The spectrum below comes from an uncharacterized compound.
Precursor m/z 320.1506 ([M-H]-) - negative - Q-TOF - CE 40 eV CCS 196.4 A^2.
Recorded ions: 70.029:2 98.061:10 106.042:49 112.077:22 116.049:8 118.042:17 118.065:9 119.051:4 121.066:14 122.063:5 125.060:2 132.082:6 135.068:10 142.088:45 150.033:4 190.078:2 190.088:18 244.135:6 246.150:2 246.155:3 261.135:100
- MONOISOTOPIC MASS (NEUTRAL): 321.1576
- Which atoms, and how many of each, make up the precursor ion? C17H22NO5-
- Exercise: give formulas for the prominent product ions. 261.135 C15H19NO3-, 190.088 C11H12NO2-, 142.088 C7H12NO2-, 121.066 C8H9O-, 118.042 C8H6O-, 112.077 C6H10NO-, 106.042 C7H6O-, 98.061 C5H8NO-
- Calculated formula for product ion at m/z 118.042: C8H6O-
- Name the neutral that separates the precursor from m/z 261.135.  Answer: C2H3O2
- Give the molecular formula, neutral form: C17H23NO5
- rdbe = 7
- Anyone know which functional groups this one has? carboxylic acid, amide, methoxy, benzene ring
- Propose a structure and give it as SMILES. COc1cc(C(=O)O)ccc1CCNC(=O)C1CCOC(C)C1
- Structure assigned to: 3-methoxy-4-{2-[(2-methyloxan-4-yl)formamido]ethyl}benzoic acid
